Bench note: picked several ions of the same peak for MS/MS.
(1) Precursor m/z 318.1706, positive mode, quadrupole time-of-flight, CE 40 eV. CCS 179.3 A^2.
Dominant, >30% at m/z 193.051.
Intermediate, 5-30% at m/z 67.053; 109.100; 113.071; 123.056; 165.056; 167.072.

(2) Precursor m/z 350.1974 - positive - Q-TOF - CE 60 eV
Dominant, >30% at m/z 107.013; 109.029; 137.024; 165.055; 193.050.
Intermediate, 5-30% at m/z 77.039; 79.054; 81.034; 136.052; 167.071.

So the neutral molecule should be 349.1895 from 318.1706 as [M+H-CH3OH]+; 349.1901 from 350.1974 as [M+H]+.
Based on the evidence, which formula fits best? C19H27NO5. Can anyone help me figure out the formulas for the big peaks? from the [M+H-CH3OH]+ precursor, 193.051 C10H9O4+, 167.072 C9H11O3+, 165.056 C9H9O3+, 109.100 C8H13+, 67.053 C5H7+. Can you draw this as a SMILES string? COc1cc(C(=O)NCC2(OC)CCC(C)CC2)cc2c1OCCO2. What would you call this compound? 8-methoxy-N-[(1-methoxy-4-methylcyclohexyl)methyl]-2,3-dihydro-1,4-benzodioxine-6-carboxamide.
